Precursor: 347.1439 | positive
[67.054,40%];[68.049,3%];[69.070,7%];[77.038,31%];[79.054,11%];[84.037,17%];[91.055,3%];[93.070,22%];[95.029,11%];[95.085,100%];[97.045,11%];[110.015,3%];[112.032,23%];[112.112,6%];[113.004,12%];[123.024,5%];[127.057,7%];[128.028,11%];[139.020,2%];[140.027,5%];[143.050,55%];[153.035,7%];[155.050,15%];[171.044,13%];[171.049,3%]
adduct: [M+H]+
formula: C15H23FN2O4S
fragments: 112.032 C6H5FO+; 95.085 C7H11+; 93.070 C7H9+; 77.038 C6H5+; 67.054 C5H7+
diagnostic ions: 77.038 = phenyl
rdbe: 5
smiles: COc1cc(F)c(S(=O)(=O)NC2CCCCC2CN)cc1OC
instrument: Bruker timsTOF Pro 2
collision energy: 60 eV
ccs: 183.2
